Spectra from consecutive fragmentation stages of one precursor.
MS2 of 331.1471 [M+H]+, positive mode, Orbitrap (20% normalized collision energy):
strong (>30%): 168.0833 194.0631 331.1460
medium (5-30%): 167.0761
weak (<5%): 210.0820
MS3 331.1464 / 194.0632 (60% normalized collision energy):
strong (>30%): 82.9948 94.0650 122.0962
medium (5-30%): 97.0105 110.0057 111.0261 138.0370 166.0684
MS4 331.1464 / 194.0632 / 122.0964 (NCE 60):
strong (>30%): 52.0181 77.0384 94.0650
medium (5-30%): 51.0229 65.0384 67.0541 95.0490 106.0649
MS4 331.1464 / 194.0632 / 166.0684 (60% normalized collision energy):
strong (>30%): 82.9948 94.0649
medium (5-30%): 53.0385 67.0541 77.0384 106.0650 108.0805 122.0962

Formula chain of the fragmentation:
C18H23N2O2S+, minus C8H11NO gives C10H12NOS+, minus C2OS gives C8H12N+
C18H23N2O2S+, minus C8H11NO gives C10H12NOS+, minus CO gives C9H12NS+
1. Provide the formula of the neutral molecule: C18H22N2O2S
2. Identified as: 7-ETHYL-N-[(3-METHOXYPHENYL)METHYL]-4H,5H,6H,7H-THIENO[2,3-B]PYRIDINE-2-CARBOXAMIDE
3. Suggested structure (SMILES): CCN1CCCc2cc(C(=O)NCc3cccc(OC)c3)sc21
